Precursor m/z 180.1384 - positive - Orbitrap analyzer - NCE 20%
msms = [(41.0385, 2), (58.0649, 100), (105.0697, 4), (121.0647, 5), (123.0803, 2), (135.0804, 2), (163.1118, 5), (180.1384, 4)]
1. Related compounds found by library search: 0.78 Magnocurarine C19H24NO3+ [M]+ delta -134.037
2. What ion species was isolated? [M+H]+
3. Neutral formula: C11H17NO
4. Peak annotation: 163.1118 C11H15O+; 121.0647 C8H9O+; 105.0697 C8H9+; 58.0649 C3H8N+
5. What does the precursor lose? H3N (ammonia) to 163.1118
6. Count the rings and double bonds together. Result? 4
7. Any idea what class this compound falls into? Phenol ethers
8. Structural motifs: primary amine; benzene ring
9. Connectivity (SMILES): Cc1cccc(C)c1OCC(C)N
10. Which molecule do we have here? Mexiletine
